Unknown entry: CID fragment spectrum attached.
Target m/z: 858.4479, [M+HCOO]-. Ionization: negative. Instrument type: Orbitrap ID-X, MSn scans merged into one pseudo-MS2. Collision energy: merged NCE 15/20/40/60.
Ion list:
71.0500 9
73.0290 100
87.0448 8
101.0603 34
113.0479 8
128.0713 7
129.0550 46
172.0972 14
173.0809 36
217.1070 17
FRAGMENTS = 217.1070 C10H17O5-, 173.0809 C8H13O4-, 172.0972 C8H14NO3-, 129.0550 C6H9O3-, 113.0479 C5H7NO2-, 101.0603 C5H9O2-, 73.0290 C3H5O2-, 71.0500 C4H7O-
FORMULA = C41H67NO15
RDBE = 9
CLASS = Carbohydrates and carbohydrate conjugates
SMILES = CCC(=O)OC1CC(=O)OC(C)CC=CC=CC(O)C(C)CC(CC=O)C(OC2OC(C)C(OC3CC(C)(O)C(OC(=O)CC)C(C)O3)C(N(C)C)C2O)C1OC
NAME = Midecamycin
REPORTED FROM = Streptomyces mycarofaciens, Streptomyces fradiae
